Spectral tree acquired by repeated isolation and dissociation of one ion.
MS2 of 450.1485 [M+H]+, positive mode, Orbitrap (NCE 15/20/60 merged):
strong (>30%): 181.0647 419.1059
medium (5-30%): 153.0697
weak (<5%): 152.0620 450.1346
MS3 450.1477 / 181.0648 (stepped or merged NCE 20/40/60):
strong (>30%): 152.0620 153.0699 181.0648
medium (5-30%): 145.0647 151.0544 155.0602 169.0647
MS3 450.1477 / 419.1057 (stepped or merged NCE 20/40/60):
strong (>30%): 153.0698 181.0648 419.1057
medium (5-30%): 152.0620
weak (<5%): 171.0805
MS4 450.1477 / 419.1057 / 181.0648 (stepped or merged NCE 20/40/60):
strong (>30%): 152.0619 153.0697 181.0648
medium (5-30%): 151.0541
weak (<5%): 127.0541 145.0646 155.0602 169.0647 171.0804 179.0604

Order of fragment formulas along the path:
C24H24N3O4S+, minus C11H15N3O3S gives C13H9O+
C24H24N3O4S+, minus CH5N gives C23H19N2O4S+, minus C10H10N2O3S gives C13H9O+
- Based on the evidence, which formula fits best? C24H23N3O4S
- Enter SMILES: CNC(=O)c1c(NC(=O)c2ccc(-c3ccccc3)cc2)sc2c1CCN(C(=O)OC)C2
